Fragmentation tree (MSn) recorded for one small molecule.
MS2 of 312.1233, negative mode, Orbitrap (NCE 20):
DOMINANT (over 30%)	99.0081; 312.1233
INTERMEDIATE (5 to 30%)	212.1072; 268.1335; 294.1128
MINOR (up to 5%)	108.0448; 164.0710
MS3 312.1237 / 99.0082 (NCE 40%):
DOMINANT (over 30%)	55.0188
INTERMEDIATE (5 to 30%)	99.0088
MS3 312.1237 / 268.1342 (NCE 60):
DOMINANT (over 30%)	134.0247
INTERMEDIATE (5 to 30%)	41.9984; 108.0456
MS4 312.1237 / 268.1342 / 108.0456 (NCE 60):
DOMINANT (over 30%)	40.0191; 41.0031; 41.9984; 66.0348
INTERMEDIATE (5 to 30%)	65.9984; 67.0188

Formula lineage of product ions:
C18H18NO4-, minus C14H15NO gives C4H3O3-
C18H18NO4-, minus CO2 gives C17H18NO2-, minus C11H12O gives C6H6NO-
ADDUCT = [M-H]-
FORMULA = C18H19NO4
SMILES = O=C(O)CCC(=O)Nc1cccc(OCCc2ccccc2)c1
